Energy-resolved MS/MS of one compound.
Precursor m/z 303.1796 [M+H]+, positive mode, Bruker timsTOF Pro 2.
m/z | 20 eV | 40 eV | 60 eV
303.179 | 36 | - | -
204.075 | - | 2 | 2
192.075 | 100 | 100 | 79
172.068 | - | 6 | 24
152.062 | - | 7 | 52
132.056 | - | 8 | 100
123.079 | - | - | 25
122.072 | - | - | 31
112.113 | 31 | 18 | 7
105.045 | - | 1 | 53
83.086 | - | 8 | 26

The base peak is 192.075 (C7H9F3N3+) when the collision energy is low and 132.056 (C7H6N3+) when it is high.
FORMULA: C14H21F3N4
SMILES: FC(F)(F)C1CCCn2c(CNC3CCCCC3)nnc21
